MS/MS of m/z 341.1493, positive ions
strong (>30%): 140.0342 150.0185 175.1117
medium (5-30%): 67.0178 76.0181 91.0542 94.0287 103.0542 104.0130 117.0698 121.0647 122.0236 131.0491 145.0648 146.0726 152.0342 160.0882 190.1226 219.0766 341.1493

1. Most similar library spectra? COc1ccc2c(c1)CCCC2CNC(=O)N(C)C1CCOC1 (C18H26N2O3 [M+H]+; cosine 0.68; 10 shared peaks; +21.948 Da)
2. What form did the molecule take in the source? [M+H]+
3. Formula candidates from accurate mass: C19H20N2O4 (-0.8 ppm), C14H20F4N2O3 (+3.0 ppm), C20H21FN2S (+3.2 ppm); 30 CHNOPSFCl formulas within 5 ppm
4. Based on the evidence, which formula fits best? C19H20N2O4
5. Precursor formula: C19H21N2O4+
6. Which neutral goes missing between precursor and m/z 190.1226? C7H5NO3
7. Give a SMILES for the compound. c1ccc(OC)cc1CC1CCCN1C(=O)c1cncc(C(=O)O)c1
8. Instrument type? Orbitrap ID-X, MSn scans merged into one pseudo-MS2
9. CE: merged NCE 20/30/40/60
